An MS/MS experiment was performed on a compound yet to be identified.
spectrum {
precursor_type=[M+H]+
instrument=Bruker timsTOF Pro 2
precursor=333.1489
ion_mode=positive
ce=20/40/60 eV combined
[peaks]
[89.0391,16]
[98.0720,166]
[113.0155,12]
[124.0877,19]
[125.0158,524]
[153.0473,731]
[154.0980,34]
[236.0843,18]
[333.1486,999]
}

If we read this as [M+H]+, the neutral should be 333.1489 - 1.0073 = 332.1416 Da.
Elemental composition C17H21ClN4O (+3.7 ppm, RDBE 9), picked from 58 formulas within 10 ppm.
Annotated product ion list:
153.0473 C9H10Cl+, loss of C8H12N4O
125.0158 C7H6Cl+, loss of C10H16N4O; chlorobenzyl
98.0720 C4H8N3+, loss of C13H14ClNO
Compound: Cc1nc(C)n(C2CN(C(=O)C(C)(C)c3cccc(Cl)c3)C2)n1; Formula: C17H21ClN4O
